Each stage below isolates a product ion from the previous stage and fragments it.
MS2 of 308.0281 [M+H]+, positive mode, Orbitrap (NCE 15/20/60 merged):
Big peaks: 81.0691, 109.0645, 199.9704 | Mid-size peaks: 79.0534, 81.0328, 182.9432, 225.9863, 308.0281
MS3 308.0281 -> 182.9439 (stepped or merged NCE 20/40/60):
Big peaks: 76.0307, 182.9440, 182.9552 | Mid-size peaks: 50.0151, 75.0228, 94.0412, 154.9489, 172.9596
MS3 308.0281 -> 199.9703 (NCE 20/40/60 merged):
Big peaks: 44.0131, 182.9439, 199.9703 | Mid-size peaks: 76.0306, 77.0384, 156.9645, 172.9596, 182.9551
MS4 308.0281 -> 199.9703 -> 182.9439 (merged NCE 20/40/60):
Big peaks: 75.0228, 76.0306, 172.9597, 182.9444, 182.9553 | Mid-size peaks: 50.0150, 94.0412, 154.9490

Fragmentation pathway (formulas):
C14H15BrNO2+ -(C7H11NO)-> C7H4BrO+
C14H15BrNO2+ -(C7H8O)-> C7H7BrNO+ -(H3N)-> C7H4BrO+
formula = C14H14BrNO2
smiles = c1c(Br)cccc1C(=O)NC(C)Cc1ccoc1
